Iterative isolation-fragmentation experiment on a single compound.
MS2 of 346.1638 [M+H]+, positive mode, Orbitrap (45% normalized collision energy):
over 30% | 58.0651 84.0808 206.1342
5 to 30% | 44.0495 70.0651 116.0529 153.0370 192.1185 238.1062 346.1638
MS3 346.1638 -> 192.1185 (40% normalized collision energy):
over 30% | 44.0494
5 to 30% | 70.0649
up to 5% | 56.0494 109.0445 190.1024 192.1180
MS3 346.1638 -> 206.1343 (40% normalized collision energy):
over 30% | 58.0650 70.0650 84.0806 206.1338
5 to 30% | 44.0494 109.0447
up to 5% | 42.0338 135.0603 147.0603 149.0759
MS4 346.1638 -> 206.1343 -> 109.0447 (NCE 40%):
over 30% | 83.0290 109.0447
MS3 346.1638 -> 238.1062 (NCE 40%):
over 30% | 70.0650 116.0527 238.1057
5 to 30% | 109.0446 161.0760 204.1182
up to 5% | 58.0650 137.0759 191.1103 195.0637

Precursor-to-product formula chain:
C20H25FNOS+ -(C8H10OS)-> C12H15FN+
C20H25FNOS+ -(C7H8OS)-> C13H17FN+ -(C6H11N)-> C7H6F+
C20H25FNOS+ -(C7H8O)-> C13H17FNS+
formula	C20H24FNOS
smiles	COc1ccc(SCC2CN(C)CCC2c2ccc(F)cc2)cc1
